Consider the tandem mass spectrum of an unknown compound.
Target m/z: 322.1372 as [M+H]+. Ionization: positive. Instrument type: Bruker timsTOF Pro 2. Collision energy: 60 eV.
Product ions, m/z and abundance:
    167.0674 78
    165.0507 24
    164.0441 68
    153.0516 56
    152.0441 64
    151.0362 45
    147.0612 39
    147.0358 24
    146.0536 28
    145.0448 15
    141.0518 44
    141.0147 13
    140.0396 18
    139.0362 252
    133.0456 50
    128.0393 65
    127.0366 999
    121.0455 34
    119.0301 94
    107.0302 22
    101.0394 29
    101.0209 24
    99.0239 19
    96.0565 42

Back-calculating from [M+H]+, 322.1372 - 1.0073 yields a neutral mass of 321.1299 Da.
Within 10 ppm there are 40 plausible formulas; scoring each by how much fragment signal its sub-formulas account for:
C13H18F3N3O3 -0.3 ppm, 97%
C11H15N9O3 +0.4 ppm, 95%
C16H17F2N3O2 +3.2 ppm, 100%
C9H14F3N9O +8.0 ppm, 99%
best_formula=C16H17F2N3O2 ppm_error=+3.2 rdbe=9
Which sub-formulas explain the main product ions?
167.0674 C10H9F2+, loss of C6H9N3O2
153.0516 C9H7F2+, loss of C7H11N3O2
151.0362 C9H5F2+, loss of C7H13N3O2
141.0518 C8H7F2+, loss of C8H11N3O2
139.0362 C8H5F2+, loss of C8H13N3O2
127.0366 C7H5F2+, loss of C9H13N3O2
Assigned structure Fc1ccc(C2(C(=O)Nc3cnn(C)c3)CCOCC2)c(F)c1; molecular formula C16H17F2N3O2.
